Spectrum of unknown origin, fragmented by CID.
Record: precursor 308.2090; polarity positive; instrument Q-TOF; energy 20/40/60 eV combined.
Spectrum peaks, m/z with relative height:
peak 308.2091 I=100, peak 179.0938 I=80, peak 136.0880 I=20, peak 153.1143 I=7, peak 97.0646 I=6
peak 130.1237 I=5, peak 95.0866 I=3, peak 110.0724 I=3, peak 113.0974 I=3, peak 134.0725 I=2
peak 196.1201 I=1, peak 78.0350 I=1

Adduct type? [M+H]+. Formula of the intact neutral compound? C15H25N5O2. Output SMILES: Cc1nc2n(n1)CC(NC(=O)NCC1CC(C)(C)CO1)CC2. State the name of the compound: 1-[(4,4-dimethyloxolan-2-yl)methyl]-3-{2-methyl-5H,6H,7H,8H-[1,2,4]triazolo[1,5-a]pyridin-6-yl}urea.
